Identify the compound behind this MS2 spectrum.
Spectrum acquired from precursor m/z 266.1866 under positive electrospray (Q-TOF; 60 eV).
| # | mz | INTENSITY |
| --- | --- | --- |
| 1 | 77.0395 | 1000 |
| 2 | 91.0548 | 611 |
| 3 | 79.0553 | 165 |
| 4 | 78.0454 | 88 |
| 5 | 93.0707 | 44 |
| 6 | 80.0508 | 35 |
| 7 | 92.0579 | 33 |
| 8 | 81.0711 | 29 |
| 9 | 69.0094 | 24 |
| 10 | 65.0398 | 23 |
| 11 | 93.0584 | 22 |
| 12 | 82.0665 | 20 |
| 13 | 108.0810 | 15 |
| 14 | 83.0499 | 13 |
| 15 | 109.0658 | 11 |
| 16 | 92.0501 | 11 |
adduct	[M+H]+
formula	C14H23N3O2
smiles	CCOC1CC2(CCN(c3nc(C(C)C)no3)C2)C1
name	2-ethoxy-6-[3-(propan-2-yl)-1,2,4-oxadiazol-5-yl]-6-azaspiro[3.4]octane
